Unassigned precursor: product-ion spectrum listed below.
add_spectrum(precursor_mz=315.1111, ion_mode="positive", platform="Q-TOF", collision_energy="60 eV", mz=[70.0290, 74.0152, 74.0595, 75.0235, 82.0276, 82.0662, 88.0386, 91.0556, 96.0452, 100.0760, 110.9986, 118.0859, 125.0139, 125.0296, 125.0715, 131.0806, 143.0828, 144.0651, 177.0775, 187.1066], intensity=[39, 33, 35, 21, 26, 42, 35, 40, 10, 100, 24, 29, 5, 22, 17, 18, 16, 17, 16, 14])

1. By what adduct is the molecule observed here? [M+H]+
2. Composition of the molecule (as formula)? C14H19ClN2O4
3. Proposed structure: N(CCOc1cccc(Cl)c1)C(=O)N1CCOC(CO)C1
